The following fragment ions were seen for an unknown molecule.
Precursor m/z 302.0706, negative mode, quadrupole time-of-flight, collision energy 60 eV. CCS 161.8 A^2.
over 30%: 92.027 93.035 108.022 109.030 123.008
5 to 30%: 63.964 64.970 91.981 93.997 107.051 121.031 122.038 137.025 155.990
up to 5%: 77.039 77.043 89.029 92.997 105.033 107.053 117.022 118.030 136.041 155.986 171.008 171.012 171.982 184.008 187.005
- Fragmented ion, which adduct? [M-H]-
- Based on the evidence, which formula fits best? C12H17NO6S
- Report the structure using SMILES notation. COc1cccc(S(=O)(=O)N(C)CCC(=O)O)c1OC
